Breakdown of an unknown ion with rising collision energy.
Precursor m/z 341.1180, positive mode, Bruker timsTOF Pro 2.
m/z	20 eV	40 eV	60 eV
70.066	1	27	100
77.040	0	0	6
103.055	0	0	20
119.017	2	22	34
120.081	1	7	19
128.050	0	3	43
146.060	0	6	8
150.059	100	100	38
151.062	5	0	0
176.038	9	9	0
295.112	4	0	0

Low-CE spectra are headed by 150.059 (C5H12NO2S+); high-CE spectra are headed by 70.066 (C4H8N+).
1. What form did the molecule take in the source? [M+H]+
2. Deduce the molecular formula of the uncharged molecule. C15H20N2O5S
3. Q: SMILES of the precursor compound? CN(C(=O)NC(Cc1ccccc1)C(=O)O)C1CCS(=O)(=O)C1
